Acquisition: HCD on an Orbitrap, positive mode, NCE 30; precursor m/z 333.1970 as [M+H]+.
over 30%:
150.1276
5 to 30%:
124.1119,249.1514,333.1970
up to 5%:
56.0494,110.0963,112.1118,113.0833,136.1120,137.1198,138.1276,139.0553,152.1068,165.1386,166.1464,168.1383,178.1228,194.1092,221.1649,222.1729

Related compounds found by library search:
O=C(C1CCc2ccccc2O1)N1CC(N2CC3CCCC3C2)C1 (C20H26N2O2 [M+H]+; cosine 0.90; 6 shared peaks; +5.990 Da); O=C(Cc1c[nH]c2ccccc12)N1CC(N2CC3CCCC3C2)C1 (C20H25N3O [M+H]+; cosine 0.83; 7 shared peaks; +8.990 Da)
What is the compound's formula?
C19H25FN2O2
Formula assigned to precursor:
C19H26FN2O2+
Elucidated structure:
CC(Oc1ccccc1F)C(=O)N1CC(N2CC3CCCC3C2)C1
